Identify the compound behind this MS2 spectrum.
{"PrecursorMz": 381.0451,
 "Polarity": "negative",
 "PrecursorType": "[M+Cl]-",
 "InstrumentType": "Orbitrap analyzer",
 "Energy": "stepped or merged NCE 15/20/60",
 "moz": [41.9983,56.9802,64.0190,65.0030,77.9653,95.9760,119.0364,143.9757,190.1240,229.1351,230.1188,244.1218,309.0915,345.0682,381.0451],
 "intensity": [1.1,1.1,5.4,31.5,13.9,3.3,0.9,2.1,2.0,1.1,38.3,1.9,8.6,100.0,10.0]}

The [M+Cl]- assignment implies a neutral mass of 381.0451 - 34.9694 = 346.0757 Da.
Formula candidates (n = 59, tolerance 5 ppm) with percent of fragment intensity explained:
C9H16F2N4O6S -0.5 ppm, 94%
C14H19ClN2O4S +0.8 ppm, 100%
C13H19N2O5PS +1.4 ppm, 94%
C10H20FN2O6PS -1.9 ppm, 94%
C12H15FN4O5S +2.8 ppm, 94%
Result: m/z 309.0915 explained (C14H17N2O4S-, C14H19ClN2O4S); not explained (C9H16F2N4O6S).
Most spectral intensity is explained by C14H19ClN2O4S; it sits at +0.8 ppm with RDBE 6.
My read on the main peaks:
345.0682 C14H18ClN2O4S-, loss of hydrogen chloride (ClH)
309.0915 C14H17N2O4S-, loss of Cl2H2
230.1188 C14H16NO2-, loss of Cl2H3NO2S
77.9653 NO2S-, loss of C14H19Cl2NO2
65.0030 C4HO-, loss of C10H18Cl2N2O3S
64.0190 C4H2N-, loss of C10H17Cl2NO4S
Answer: N-(1-{bicyclo[2.2.1]heptan-2-yl}ethyl)-5-chloro-4-sulfamoylfuran-2-carboxamide; C14H19ClN2O4S; C1CC2CC1CC2C(C)NC(=O)c1cc(S(N)(=O)=O)c(Cl)o1
